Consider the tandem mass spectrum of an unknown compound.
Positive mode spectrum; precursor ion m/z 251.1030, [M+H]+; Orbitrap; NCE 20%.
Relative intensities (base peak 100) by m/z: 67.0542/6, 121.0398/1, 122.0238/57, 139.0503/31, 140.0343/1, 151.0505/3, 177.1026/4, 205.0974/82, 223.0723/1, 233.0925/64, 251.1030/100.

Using [M+H]+, the arithmetic 251.1030 - 1.0073 gives 250.0957 Da for M.
Neutral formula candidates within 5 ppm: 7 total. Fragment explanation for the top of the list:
C12H20ClFS -0.4 ppm, 3%
C12H14N2O4 +1.5 ppm, 100%
C10H16F2N2OS +2.3 ppm, 28%
C9H15FN2O5 -3.1 ppm, 3%
C7H15ClN6O2 +4.9 ppm, 4%
The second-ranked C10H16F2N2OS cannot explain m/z 205.0974, whereas C12H14N2O4 assigns it as C11H13N2O2+.
Chosen: C12H14N2O4. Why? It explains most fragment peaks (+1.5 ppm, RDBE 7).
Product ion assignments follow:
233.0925 C12H13N2O3+, loss of water (H2O)
205.0974 C11H13N2O2+, loss of formic acid (or H2O + CO) (CH2O2)
177.1026 C10H13N2O+, loss of C2H2O3
151.0505 C7H7N2O2+, loss of C5H8O2
139.0503 C6H7N2O2+, loss of C6H8O2
122.0238 C6H4NO2+, loss of C6H11NO2
67.0542 C5H7+, loss of C7H8N2O4
Structural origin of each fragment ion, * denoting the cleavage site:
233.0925 *C(=O)C1(CNC(=O)c2cc[nH]c(=O)c2)CCC1
205.0974 *C1(CNC(=O)c2cc[nH]c(=O)c2)CCC1
151.0505 *CNC(=O)c1cc[nH]c(=O)c1
139.0503 *NC(=O)c1cc[nH]c(=O)c1
Result: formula C12H14N2O4, SMILES O=C(NCC1(C(=O)O)CCC1)c1cc[nH]c(=O)c1
